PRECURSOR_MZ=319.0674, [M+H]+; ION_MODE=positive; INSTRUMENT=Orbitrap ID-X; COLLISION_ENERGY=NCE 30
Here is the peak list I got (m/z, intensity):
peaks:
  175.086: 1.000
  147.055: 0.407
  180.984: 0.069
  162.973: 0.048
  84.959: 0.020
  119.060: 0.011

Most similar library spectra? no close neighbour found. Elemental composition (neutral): C16H15ClN2OS. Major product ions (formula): 175.086 C10H11N2O+, 147.055 C8H7N2O+. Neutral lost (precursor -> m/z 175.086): C6H5ClS. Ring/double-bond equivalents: 10. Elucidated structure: O=c1[nH]c2ccccc2n1CCCSc1ccc(Cl)cc1.
